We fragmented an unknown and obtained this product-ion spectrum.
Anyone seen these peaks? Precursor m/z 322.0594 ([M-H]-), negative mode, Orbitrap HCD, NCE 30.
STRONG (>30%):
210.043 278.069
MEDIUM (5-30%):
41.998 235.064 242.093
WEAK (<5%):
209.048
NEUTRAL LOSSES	CO2 (carbon dioxide) to 278.069
DIAGNOSTIC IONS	41.998 = cyanate
FORMULA	C14H14ClN3O4
GROUPS	carboxylic acid; amide; urea; benzene ring; aryl chloride
SMILES	O=C1NCCN1c1cc(NC(=O)C2(C(=O)O)CC2)ccc1Cl
